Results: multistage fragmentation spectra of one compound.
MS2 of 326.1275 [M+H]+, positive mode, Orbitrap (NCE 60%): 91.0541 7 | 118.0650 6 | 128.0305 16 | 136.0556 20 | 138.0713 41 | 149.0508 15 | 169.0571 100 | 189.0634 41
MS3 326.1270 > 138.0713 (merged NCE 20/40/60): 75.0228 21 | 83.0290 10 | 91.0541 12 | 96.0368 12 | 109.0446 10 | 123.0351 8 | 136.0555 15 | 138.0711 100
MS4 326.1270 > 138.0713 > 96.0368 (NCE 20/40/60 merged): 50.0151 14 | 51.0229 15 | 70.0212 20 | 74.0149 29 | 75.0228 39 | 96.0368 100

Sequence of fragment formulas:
C16H16F4N3+ -(C8H7F3N2)-> C8H9FN+ -(C2H4N)-> C6H5F+
formula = C16H15F4N3
smiles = Fc1ccc(N2CCN(c3ncccc3C(F)(F)F)CC2)cc1
